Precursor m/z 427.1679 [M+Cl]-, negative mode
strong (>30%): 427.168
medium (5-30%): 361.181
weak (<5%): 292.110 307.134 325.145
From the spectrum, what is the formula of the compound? C22H29FO5
Which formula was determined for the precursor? C22H29ClFO5-
Product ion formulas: 361.181 C21H26FO4-, 292.110 C19H16O3-
Class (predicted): Steroids and steroid derivatives / Hydroxysteroids
Translate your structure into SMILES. CC1CC2C3CCC4=CC(=O)C=CC4(C)C3(F)C(O)CC2(C)C1(O)C(=O)CO
MS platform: Orbitrap ID-X
Which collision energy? stepped or merged NCE 20/30/60
